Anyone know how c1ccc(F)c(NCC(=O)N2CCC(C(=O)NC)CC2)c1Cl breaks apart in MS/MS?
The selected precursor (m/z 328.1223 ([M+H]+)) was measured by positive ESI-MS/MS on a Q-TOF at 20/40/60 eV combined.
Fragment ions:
328.123	31
158.017	100
143.119	63
112.076	45
111.000	14
95.029	9
84.081	13
CCS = 170.8
